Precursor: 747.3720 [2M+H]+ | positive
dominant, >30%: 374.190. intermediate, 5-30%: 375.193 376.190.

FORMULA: C20H27N3O2S
INSTRUMENT: Bruker timsTOF Pro 2
COLLISION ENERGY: 20 eV
CCS: 279.5
